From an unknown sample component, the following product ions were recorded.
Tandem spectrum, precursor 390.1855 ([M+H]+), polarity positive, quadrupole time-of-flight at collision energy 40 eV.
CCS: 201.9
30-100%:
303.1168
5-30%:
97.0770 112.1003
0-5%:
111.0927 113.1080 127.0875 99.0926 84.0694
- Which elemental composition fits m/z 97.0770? C5H9N2+
- what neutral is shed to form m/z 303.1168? C4H9NO
- Give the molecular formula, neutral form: C20H27N3O3S
- Structural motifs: amide, tertiary amine, sulfonamide, benzene ring, piperazine
- SMILES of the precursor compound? C1CN(S(=O)(=O)c2ccc3ccccc3c2)CCN1C(C)C(=O)NC(C)C
